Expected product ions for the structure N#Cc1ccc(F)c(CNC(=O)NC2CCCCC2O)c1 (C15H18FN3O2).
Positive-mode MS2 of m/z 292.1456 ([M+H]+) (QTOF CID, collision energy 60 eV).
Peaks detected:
- 30-100%: 79.0546 [C6H7+], 81.0706 [C6H9+], 98.0968 [C6H12N+], 107.0299 [C7H4F+], 134.0401 [C8H5FN+]
- 5-30%: 77.0391 [C6H5+], 108.0253
- 0-5%: 65.0415
CCS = 171.8
